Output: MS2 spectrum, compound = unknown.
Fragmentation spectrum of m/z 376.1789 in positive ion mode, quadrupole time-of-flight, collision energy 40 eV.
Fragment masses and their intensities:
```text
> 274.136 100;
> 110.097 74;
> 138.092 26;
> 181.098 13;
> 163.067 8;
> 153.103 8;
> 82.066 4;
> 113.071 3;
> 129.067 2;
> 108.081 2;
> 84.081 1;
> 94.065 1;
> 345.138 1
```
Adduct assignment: [M+H]+. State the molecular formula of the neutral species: C18H22FN5O3. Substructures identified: amide, tertiary amine, urea, benzene ring, piperidine, aryl fluoride. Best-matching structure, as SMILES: CNC(=O)NC(=O)C(C)N1CCCC(c2nc(-c3cccc(F)c3)no2)C1.
